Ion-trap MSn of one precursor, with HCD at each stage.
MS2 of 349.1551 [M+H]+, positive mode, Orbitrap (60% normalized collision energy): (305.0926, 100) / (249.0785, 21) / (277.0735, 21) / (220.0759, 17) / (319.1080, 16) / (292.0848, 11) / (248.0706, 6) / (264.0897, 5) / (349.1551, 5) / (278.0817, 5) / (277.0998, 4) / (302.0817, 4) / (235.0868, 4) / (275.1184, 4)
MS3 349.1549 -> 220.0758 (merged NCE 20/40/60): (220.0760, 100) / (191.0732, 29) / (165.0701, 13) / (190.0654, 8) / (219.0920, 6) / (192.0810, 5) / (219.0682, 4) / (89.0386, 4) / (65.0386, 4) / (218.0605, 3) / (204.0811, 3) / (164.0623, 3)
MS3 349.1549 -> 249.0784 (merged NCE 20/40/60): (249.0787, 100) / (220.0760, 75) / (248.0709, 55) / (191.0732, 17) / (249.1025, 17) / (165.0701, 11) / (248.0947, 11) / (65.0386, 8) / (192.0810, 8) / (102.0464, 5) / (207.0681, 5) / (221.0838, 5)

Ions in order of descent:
C21H21N2O3+ -(C6H11NO2)-> C15H10NO+
C21H21N2O3+ -(C5H10NO)-> C16H11NO2+
Formula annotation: C21H20N2O3. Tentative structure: CCN(CC)c1cc2oc(=O)c(-c3nc4ccccc4o3)cc2cc1C. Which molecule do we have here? EMI56.
